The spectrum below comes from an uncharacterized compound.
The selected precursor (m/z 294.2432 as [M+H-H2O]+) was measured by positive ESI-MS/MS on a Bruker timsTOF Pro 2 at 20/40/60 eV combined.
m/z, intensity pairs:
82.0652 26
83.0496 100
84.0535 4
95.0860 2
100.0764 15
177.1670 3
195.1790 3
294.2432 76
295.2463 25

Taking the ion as [M+H-H2O]+, the neutral mass is 294.2432 + 17.0033 = 311.2465 Da.
Neutral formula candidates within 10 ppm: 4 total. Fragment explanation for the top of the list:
C18H33NO3 +1.4 ppm, 82%
C11H30FN7O2 +6.4 ppm, 10%
C16H32F3NO +9.3 ppm, 0%
C18H33NO3 accounts for the largest share of fragment intensity and is selected (+1.4 ppm, RDBE 3).
Fragment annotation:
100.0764 C5H10NO+, loss of C13H22O
83.0496 C5H7O+, loss of C13H25NO
82.0652 C5H8N+, loss of C13H24O2
Proposed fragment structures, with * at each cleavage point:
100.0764 *NCC1(*)CCOC1
83.0496 *CC1(*)CCOC1
Answer: C18H33NO3, CCC(C)(C)C1CCC(CC(=O)NCC2(O)CCOC2)CC1
Note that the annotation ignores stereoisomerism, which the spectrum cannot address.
